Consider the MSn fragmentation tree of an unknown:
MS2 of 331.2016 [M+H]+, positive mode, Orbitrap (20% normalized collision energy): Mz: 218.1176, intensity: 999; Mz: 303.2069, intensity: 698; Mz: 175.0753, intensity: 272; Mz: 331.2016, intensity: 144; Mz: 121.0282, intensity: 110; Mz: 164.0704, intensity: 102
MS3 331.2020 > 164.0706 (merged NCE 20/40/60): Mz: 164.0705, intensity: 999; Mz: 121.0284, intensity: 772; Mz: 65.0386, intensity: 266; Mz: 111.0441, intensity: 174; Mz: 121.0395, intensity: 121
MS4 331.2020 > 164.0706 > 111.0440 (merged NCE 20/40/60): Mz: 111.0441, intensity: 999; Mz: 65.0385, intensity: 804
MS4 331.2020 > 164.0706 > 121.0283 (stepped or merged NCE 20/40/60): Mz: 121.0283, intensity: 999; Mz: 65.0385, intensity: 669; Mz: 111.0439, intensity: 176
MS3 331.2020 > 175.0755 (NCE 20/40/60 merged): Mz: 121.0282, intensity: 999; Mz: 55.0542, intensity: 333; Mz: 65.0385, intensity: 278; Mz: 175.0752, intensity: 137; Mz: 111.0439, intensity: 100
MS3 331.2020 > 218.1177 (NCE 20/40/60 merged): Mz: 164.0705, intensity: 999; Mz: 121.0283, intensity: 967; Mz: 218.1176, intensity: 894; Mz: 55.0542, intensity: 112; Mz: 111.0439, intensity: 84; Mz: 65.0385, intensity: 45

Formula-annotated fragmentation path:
C19H27N2O3+ -(C10H17NO)-> C9H10NO2+ -(C3H3N)-> C6H7O2+
C19H27N2O3+ -(C10H17NO)-> C9H10NO2+ -(C2H5N)-> C7H5O2+
C19H27N2O3+ -(C8H16N2O)-> C11H11O2+
C19H27N2O3+ -(C6H11NO)-> C13H16NO2+
{"formula": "C19H26N2O3", "smiles": "CC(C)CC1C(=O)NCCN1C(=O)c1ccc(OCC2CC2)cc1"}
